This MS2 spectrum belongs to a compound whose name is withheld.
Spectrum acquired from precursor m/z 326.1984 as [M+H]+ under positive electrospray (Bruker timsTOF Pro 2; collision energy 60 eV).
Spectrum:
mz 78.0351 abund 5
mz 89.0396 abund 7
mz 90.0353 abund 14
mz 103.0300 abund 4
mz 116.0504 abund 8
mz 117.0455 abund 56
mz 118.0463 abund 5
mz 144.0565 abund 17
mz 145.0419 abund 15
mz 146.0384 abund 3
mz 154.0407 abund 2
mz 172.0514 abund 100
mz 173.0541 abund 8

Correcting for [M+H]+, the parent compound comes out at 326.1984 - 1.0073 = 325.1911 Da.
Mass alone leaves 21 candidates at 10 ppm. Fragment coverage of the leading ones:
C15H24FN5O2 -0.9 ppm, 44%
C10H25ClFN9 +1.8 ppm, 47%
C16H28N3O2P -2.4 ppm, 46%
C18H23N5O +2.7 ppm, 81%
With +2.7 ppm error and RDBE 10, C18H23N5O fits the fragments better than the alternatives.
Working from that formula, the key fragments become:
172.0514 C9H6N3O+, loss of C9H18N2
145.0419 C8H5N2O+, loss of C10H19N3
144.0565 C8H6N3+, loss of C10H18N2O
117.0455 C7H5N2+, loss of C11H19N3O
103.0300 C6H3N2+, loss of C12H21N3O
90.0353 C6H4N+, loss of C12H20N4O
78.0351 C5H4N+, loss of C13H20N4O
Here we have 1-cyclopentyl-4-[2-(1H-pyrazol-1-yl)pyridine-3-carbonyl]piperazine, C18H23N5O, whose SMILES is c1ccn(-c2ncccc2C(=O)N2CCN(C3CCCC3)CC2)n1.
